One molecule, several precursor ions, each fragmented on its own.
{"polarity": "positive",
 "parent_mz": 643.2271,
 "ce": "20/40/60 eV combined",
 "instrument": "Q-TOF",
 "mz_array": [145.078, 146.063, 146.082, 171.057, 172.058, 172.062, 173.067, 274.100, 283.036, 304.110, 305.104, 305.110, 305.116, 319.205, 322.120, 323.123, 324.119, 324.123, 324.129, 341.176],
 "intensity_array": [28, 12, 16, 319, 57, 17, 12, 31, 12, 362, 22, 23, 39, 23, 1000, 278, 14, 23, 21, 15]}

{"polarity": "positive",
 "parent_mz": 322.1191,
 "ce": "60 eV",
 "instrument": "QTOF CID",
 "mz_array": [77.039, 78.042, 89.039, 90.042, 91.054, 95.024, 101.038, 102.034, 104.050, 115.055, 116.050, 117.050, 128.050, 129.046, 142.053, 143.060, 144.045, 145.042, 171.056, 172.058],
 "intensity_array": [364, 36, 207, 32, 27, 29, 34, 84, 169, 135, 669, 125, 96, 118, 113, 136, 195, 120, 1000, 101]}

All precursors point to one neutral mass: 321.1099 from 643.2271 as [2M+H]+; 321.1118 from 322.1191 as [M+H]+.
Question: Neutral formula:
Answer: C18H15N3O3
Question: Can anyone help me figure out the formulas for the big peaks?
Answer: from the [2M+H]+ precursor, 322.120 C18H16N3O3+; 274.100 C17H12N3O+; 171.057 C10H7N2O+
Question: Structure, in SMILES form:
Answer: Cc1ccc(C(=O)O)cc1NC(=O)c1cnn(-c2ccccc2)c1
